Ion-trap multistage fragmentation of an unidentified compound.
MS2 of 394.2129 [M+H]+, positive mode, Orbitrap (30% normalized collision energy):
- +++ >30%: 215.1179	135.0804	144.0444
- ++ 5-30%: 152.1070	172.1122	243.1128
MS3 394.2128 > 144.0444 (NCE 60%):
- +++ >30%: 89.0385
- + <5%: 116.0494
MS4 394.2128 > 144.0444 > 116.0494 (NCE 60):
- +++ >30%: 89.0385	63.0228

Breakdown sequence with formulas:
C23H28N3O3+ -(C14H22N2O2)-> C9H6NO+ -(CO)-> C8H6N+
1. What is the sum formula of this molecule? C23H27N3O3
2. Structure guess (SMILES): COc1ccc(CCNC(=O)C(NC(=O)c2cc3ccccc3[nH]2)C(C)C)cc1
3. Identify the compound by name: EiM08-08651
